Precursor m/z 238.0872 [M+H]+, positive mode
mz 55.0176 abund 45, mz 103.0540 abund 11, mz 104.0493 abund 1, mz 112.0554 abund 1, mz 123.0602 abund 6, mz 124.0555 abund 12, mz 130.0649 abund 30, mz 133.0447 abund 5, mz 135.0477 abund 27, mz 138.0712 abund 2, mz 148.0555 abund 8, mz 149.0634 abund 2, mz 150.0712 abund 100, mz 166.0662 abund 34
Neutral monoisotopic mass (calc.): 237.0801. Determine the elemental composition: C12H12FNO3. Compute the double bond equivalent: 7. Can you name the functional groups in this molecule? carboxylic acid; lactam; benzene ring; aryl fluoride. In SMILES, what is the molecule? O=C(O)CCN1C(=O)CCc2cc(F)ccc21. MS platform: Orbitrap ID-X. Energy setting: NCE 60%.
